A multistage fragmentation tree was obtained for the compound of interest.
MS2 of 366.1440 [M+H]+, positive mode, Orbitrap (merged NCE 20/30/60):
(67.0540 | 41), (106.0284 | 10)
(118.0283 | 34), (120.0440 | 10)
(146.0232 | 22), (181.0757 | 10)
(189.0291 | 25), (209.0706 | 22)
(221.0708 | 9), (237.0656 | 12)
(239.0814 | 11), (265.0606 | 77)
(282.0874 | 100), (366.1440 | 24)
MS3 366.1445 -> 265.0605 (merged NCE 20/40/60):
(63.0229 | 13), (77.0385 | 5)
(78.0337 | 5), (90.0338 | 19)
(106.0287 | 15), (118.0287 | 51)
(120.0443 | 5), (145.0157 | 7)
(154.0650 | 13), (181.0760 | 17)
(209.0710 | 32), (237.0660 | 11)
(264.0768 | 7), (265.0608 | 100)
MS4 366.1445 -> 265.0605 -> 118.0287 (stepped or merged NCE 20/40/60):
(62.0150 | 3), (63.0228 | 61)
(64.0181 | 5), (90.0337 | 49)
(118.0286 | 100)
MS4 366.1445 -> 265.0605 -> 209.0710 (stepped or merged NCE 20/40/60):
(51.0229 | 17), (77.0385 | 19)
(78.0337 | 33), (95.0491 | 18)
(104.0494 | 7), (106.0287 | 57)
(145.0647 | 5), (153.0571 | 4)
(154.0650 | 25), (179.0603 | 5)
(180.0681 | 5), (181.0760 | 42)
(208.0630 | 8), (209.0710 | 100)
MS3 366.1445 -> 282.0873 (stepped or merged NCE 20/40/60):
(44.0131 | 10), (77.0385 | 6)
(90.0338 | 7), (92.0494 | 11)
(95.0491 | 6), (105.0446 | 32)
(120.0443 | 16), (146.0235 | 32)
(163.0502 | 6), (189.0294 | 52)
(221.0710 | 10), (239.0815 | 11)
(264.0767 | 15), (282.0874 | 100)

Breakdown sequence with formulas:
C20H20N3O4+ -(C5H11NO)-> C15H9N2O3+ -(C2O2)-> C13H9N2O+
C20H20N3O4+ -(C5H8O)-> C15H12N3O3+
Formula	C20H19N3O4
Smiles	O=C(NC(CO)C1CC1)c1ccc2c(=O)n(-c3ccccc3)c(=O)[nH]c2c1
